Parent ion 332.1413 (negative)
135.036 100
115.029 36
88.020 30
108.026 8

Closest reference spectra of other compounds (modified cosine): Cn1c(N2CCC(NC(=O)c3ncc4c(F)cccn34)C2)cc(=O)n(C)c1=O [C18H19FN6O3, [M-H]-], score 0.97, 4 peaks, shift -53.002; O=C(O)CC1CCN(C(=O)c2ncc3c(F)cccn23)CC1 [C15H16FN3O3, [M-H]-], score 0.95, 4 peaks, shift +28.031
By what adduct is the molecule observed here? [M-H]-
Mass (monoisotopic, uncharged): 333.1489
Formulas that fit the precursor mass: C15H22F3N3S (-0.2 ppm), C17H20FN3O3 (-0.9 ppm), C12H21ClFN7O (+1.7 ppm), C12H24ClN7S (-5.0 ppm); 49 CHNOPSFCl formulas within 10 ppm
Composition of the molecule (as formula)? C17H20FN3O3
Connectivity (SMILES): CC(NC(=O)c1ncc2c(F)cccn12)C1CC(C(=O)O)C1(C)C
Instrument: Bruker timsTOF Pro 2
Energy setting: 60 eV
CCS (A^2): 178.0
